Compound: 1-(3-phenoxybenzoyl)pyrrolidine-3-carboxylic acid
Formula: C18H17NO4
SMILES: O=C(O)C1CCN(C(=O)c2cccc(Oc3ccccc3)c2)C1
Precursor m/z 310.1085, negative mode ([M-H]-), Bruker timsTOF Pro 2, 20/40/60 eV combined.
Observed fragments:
m/z 93.0343=64.7 <C6H5O->;169.0661=11.5 <C12H9O->;212.0716=8.3 <C13H10NO2->;266.1186=100.0 <C17H16NO2->;310.1084=64.2 <C18H16NO4->
